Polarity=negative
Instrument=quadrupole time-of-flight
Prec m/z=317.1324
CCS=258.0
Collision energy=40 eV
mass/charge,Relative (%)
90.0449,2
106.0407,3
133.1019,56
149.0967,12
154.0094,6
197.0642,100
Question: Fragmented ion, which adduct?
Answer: [M-H]-
Question: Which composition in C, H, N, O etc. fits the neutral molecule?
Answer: C17H22N2O2S
Question: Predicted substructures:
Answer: aniline nitrogen; sulfonamide; benzene ring; pyridine
Question: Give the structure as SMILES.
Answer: Cc1ccnc(C)c1NS(=O)(=O)c1ccc(CC(C)C)cc1
Question: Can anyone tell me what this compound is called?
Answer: N-(2,4-dimethylpyridin-3-yl)-4-(2-methylpropyl)benzene-1-sulfonamide
